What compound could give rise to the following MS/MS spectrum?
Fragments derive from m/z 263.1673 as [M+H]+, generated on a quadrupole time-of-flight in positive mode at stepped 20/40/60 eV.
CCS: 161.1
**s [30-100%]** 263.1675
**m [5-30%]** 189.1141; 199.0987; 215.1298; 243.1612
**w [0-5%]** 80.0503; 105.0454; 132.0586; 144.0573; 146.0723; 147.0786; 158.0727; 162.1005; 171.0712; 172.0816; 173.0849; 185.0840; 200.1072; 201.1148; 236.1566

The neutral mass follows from [M+H]+ as 263.1673 - 1.0073 = 262.1600 Da.
6 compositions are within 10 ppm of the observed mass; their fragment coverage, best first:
C14H19FN4 +2.5 ppm, 79%
C13H23FO4 +7.6 ppm, 61%
C13H24ClFN2 -4.5 ppm, 58%
C11H20F2N4O -1.9 ppm, 55%
The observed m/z 173.0849 matches C9H9N4+, which is contained in C14H19FN4 and absent from C13H23FO4.
C14H19FN4 accounts for the largest share of fragment intensity and is selected (+2.5 ppm, RDBE 7).
Which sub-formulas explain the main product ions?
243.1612 C14H19N4+, loss of hydrogen fluoride (FH)
215.1298 C12H15N4+, loss of C2H5F
200.1072 C11H12N4+, loss of C3H8F
199.0987 C11H11N4+, loss of C3H9F
189.1141 C10H13N4+, loss of C4H7F
Suggested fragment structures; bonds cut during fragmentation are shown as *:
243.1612 *C1CCCN(c2nnc(CC)c(CC)c2C#N)C1
Solution: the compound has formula C14H19FN4 and SMILES C1CCN(c2nnc(CC)c(CC)c2C#N)CC1F.
